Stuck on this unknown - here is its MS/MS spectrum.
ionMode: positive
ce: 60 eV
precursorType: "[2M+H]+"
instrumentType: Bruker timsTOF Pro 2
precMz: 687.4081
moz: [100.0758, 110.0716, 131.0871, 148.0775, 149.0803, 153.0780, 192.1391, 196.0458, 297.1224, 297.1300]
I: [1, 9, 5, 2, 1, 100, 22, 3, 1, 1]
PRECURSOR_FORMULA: C36H51N10O4+
Fragment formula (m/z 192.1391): C12H18NO+
What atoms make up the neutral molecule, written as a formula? C18H25N5O2
What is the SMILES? CCn1cnnc1CNC(=O)N1CCOC(CCc2ccccc2)C1
